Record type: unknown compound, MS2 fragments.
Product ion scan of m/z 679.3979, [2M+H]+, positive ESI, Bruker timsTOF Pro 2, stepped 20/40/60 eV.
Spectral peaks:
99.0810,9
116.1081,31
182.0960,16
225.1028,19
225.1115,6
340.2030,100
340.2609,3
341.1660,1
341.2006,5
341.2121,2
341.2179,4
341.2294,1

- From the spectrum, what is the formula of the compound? C20H25N3O2
- 2D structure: CC(NC(=O)NC(C)C1CCCO1)c1ccc(-c2cccnc2)cc1
